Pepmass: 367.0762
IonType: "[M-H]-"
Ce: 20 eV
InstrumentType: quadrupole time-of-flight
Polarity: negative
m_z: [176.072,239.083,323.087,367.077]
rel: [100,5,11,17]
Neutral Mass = 368.0831
Formula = C19H16N2O4S
Fragments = 323.087 C18H15N2O2S-; 239.083 C14H11N2O2-; 176.072 C10H10NO2-
Rdbe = 13
Smiles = O=C(O)C1Cc2ccccc2CN1C(=O)Cc1coc(-c2cccs2)n1
